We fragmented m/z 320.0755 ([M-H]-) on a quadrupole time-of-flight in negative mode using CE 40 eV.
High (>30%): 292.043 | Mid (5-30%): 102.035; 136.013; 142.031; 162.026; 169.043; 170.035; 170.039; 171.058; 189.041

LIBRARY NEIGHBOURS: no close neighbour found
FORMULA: C14H10F3N5O
FRAGMENTS: 292.043 C12H5F3N5O-; 189.041 C6H4F3N4-; 171.058 C10H7N2O-; 142.031 C9H4NO-; 102.035 C7H4N-
NAME: 3-[3-(trifluoromethyl)-5H,6H,7H,8H-[1,2,4]triazolo[4,3-a]pyrazine-7-carbonyl]benzonitrile
SMILES: N#Cc1cccc(C(=O)N2CCn3c(nnc3C(F)(F)F)C2)c1
